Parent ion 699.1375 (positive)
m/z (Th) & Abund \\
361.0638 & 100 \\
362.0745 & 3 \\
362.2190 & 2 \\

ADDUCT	[2M+Na]+
NEUTRAL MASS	338.0737
FORMULA	C15H15FN2O4S
RDBE	9
INSTRUMENT	Bruker timsTOF Pro 2
COLLISION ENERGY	20 eV
CCS	252.0
